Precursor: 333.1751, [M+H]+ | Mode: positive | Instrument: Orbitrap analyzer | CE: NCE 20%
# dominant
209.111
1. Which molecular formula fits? C17H24N4OS
2. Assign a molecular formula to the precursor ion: C17H25N4OS+
3. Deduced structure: CCc1nc(CN2CCCCC2c2nnc(C3CCC3)o2)cs1
